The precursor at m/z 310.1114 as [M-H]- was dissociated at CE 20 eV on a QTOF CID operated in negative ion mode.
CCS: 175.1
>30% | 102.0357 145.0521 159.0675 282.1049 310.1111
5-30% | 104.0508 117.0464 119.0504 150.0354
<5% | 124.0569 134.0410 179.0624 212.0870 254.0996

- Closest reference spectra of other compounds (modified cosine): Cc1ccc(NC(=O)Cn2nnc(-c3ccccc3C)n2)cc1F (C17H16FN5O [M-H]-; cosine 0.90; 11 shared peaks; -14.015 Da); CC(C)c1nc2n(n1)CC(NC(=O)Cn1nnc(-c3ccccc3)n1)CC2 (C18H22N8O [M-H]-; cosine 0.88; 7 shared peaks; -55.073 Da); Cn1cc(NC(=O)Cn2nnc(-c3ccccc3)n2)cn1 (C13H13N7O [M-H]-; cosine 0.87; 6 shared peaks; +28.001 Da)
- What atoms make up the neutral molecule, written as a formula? C16H14FN5O
- Formula, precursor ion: C16H13FN5O-
- Assign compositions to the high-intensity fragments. 159.0675 C8H7N4-; 145.0521 C7H5N4-; 134.0410 C8H5FN-; 124.0569 C7H7FN-; 119.0504 C8H7O-; 104.0508 C7H6N-
- Name: N-(5-fluoro-2-methylphenyl)-2-(5-phenyl-2H-1,2,3,4-tetrazol-2-yl)acetamide
- Please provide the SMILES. Cc1ccc(F)cc1NC(=O)Cn1nnc(-c2ccccc2)n1
